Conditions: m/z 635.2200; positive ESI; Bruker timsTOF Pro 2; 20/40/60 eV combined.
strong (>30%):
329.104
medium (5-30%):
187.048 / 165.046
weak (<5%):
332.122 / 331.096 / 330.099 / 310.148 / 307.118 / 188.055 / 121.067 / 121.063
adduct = [2M+Na]+
formula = C14H18N4O2S
name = 2-(2,4-dimethyl-6-oxo-1,6-dihydropyrimidin-5-yl)-N-[4-(propan-2-yl)-1,3-thiazol-2-yl]acetamide
smiles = Cc1nc(C)c(CC(=O)Nc2nc(C(C)C)cs2)c(=O)[nH]1
